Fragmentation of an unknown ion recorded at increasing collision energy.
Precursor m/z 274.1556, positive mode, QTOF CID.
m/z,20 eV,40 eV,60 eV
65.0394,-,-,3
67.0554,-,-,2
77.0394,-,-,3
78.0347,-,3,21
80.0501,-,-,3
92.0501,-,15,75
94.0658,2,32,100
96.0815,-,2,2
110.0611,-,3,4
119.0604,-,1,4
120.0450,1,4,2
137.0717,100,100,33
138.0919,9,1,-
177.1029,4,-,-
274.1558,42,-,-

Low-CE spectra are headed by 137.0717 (C7H9N2O+); high-CE spectra are headed by 94.0658 (C6H8N+).
{"adduct": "[M+H]+", "formula": "C15H19N3O2", "smiles": "CCC(NC(=O)c1cncc(C)c1)c1c(C)noc1C"}
